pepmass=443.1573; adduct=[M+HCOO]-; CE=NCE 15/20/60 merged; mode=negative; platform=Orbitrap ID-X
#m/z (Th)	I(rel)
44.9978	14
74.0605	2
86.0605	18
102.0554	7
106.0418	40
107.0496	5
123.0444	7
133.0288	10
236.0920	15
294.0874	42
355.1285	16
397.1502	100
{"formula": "C20H22N4O5", "class": "Depsides and depsidones", "smiles": "CN(C)C(=O)COC(=O)Cc1ccc(OC(=O)c2ccc(N=C(N)N)cc2)cc1", "name": "Camostat Mesilate"}
